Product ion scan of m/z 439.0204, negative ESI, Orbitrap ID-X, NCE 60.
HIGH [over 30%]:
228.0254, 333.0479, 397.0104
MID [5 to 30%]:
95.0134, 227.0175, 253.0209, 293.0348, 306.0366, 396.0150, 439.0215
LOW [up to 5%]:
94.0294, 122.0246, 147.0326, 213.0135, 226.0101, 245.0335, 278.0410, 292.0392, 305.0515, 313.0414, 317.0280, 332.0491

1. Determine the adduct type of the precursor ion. [M-H]-
2. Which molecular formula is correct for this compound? C16H10F6N2O4S
3. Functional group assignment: lactam, aniline nitrogen, sulfonamide, benzene ring, trifluoromethyl
4. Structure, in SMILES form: O=C1COc2ccc(S(=O)(=O)Nc3cc(C(F)(F)F)cc(C(F)(F)F)c3)cc2N1
